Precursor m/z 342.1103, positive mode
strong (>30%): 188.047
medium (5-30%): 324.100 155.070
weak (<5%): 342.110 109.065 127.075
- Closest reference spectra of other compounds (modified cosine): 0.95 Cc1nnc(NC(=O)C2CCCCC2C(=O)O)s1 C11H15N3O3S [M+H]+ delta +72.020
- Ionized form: [M+H]+
- Chemical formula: C16H20ClNO5
- Which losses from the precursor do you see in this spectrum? H2O (water) to 324.100
- Compound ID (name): 2-[(4-chloro-2,5-dimethoxyphenyl)carbamoyl]cyclohexanecarboxylic acid
- In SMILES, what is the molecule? COc1cc(NC(=O)C2CCCCC2C(=O)O)c(OC)cc1Cl
- MS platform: Orbitrap ID-X
- Which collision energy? NCE 15%
